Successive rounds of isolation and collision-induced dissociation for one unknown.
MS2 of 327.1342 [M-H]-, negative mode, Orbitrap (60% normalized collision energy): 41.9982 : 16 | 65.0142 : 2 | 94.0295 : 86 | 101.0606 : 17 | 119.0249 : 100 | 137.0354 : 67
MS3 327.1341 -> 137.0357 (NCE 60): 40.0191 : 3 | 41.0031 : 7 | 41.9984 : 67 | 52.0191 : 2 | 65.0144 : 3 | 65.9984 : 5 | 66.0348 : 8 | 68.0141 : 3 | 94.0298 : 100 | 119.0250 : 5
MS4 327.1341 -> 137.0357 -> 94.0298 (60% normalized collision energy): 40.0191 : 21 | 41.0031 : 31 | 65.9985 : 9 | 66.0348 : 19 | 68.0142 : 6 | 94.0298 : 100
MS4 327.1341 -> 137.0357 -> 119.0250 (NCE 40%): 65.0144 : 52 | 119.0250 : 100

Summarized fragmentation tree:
C18H19N2O4- -(C12H14O2)-> C6H5N2O2- -(CHNO)-> C5H4NO-
C18H19N2O4- -(C12H14O2)-> C6H5N2O2- -(H2O)-> C6H3N2O-
formula	C18H20N2O4
smiles	CC(C)CC(=O)n1cc(C(N)=O)c(=O)cc1C(O)c1ccccc1
